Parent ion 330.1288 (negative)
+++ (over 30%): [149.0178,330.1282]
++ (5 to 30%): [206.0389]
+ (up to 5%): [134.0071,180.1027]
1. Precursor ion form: [M-H]-
2. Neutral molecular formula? C17H21N3O2S
3. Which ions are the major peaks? 206.0389 C9H8N3OS-, 180.1027 C10H14NO2-, 149.0178 C7H5N2S-
4. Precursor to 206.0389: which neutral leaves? C8H12O
5. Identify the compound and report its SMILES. O=C(CC1CCCCC1)NCC(=O)Nc1nc2ccccc2s1
6. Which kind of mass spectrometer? Bruker timsTOF Pro 2
7. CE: stepped 20/40/60 eV
8. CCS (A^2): 186.5
